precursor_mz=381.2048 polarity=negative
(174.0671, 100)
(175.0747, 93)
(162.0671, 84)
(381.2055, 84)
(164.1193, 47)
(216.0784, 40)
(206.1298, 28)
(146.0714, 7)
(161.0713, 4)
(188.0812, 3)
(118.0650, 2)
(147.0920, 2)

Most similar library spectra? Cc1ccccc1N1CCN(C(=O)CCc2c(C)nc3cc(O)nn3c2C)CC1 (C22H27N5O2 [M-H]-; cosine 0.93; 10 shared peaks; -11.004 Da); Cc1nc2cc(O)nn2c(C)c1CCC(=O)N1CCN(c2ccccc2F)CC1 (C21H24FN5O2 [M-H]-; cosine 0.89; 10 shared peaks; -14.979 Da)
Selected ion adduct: [M-H]-
Formulas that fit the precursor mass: C20H26N6O2 (+0.9 ppm), C16H31FN2O7 (+1.4 ppm), C19H30F4O3 (-2.7 ppm), C15H26F4N6O (+4.3 ppm), C14H28F2N6O4 (-5.1 ppm); 55 CHNOPSFCl formulas within 10 ppm
What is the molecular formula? C20H26N6O2
Looking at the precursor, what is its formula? C20H25N6O2-
Give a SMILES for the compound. Cc1nc2cc(O)nn2c(C)c1CCC(=O)N1CCCC(c2cnn(C)c2)C1
MS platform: Bruker timsTOF Pro 2
Energy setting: 40 eV
Collision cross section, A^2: 187.8
